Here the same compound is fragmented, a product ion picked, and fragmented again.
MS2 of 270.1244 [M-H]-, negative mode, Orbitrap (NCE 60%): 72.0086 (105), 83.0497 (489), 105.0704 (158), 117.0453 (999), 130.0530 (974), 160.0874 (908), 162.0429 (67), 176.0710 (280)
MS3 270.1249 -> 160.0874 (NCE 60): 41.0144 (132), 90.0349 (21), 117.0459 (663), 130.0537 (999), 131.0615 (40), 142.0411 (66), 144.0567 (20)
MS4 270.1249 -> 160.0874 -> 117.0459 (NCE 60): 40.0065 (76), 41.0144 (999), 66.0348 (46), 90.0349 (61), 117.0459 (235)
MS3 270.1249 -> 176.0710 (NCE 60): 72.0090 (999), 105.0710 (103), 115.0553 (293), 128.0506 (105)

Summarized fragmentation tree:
C15H16N3O2- -(C6H6O2)-> C9H10N3- -(C2H5N)-> C7H5N2-
FORMULA	C15H17N3O2
SMILES	CC1=C(C(=O)N(C)Cc2nc3ccccc3[nH]2)CCO1
